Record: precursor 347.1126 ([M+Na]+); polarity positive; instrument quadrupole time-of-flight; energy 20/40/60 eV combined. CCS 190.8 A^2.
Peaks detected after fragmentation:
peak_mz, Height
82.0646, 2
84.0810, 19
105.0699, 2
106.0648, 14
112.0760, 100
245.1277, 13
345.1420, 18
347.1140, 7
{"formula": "C16H21ClN2O3", "precursor_ion": "C16H21ClN2NaO3+", "diagnostic_ions": "84.0810 = tetrahydropyridinium (piperidine type)", "groups": "amide; lactam; benzene ring; aryl chloride", "smiles": "CC(C)Oc1ccc(NC(=O)C2CCCC(=O)N2C)c(Cl)c1"}
